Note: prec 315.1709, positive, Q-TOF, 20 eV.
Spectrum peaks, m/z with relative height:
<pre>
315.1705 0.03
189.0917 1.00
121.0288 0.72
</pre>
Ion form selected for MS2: [M+H]+
Neutral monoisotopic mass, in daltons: 314.1630
Ion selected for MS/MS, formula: C18H23N2O3+
Annotated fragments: 189.0917 C12H13O2+, 121.0288 C7H5O2+
From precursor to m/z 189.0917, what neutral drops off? C6H10N2O
Anyone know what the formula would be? C18H22N2O3
Which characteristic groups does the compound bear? amide; benzene ring
Any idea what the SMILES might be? Cc1cc(CN(C)C(=O)c2ccc(OC3CCCC3)cc2)no1
